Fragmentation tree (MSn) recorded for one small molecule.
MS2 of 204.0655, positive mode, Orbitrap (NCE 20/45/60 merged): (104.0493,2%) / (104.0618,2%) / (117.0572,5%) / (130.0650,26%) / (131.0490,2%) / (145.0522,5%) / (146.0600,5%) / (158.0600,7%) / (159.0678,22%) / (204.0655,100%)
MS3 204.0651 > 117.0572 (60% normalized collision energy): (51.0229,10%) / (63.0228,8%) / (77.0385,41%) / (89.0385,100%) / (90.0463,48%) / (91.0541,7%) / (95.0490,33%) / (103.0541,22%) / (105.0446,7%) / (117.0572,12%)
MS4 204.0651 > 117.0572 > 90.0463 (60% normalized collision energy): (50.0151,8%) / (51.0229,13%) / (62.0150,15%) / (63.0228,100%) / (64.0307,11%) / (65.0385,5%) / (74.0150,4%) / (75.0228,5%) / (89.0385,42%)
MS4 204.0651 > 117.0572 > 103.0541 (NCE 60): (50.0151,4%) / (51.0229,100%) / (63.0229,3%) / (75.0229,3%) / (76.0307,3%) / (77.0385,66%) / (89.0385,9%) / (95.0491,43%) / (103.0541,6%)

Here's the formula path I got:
C11H10NO3+ -(C3H3O3)-> C8H7N+ -(CHN)-> C7H6+
C11H10NO3+ -(C3H3O3)-> C8H7N+ -(N)-> C8H7+
Question: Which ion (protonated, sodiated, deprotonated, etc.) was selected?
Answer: [M+H]+
Question: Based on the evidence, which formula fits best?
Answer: C11H9NO3
Question: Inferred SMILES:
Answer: O=C(O)Cn1ccc(=O)c2ccccc21
